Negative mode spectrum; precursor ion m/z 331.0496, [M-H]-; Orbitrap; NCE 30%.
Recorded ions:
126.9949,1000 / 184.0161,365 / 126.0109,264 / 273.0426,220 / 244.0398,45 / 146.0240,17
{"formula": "C16H13ClN2O4", "smiles": "O=C(COc1cccc(Cl)c1)NN=Cc1ccc2c(c1)OCO2"}
